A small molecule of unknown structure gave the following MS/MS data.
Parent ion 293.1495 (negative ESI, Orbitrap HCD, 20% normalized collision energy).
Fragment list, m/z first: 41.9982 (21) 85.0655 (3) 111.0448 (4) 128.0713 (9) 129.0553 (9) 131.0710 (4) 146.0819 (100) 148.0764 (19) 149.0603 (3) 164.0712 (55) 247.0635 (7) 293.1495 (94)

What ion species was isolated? [M-H]-
Q: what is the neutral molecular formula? C15H22N2O4
Inferred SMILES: Cc1cc(C)cc(C(=O)NOCCCCCC(=O)NO)c1
